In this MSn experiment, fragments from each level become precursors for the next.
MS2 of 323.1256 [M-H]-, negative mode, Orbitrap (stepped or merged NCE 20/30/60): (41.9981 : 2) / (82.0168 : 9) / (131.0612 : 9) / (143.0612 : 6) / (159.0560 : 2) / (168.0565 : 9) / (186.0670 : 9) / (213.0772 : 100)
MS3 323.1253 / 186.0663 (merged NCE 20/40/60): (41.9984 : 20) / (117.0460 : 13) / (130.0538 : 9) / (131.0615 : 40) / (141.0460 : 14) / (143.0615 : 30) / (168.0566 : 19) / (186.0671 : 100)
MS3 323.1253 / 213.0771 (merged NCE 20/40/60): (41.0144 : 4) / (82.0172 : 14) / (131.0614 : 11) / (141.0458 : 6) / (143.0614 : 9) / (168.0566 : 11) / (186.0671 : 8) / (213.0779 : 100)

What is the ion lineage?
C16H15N6O2-, minus C6H7N3O gives C10H8N3O-
C16H15N6O2-, minus C5H6N2O gives C11H9N4O-
{"formula": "C16H16N6O2", "smiles": "Cc1noc(CCN2CC(O)=C(c3nc4ccccc4[nH]3)C2=N)n1"}
